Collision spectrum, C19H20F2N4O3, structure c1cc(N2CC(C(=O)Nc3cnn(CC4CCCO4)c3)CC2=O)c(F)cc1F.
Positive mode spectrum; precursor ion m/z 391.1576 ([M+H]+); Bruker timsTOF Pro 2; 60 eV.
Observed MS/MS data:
142.0469 / 999; 95.0294 / 181; 138.0668 / 110; 140.0299 / 64; 85.0644 / 62; 122.0398 / 48; 67.0541 / 41; 222.1226 / 40; 166.0603 / 34; 114.0279 / 28; 148.0506 / 27; 196.0575 / 23; 84.0560 / 22; 102.0341 / 20
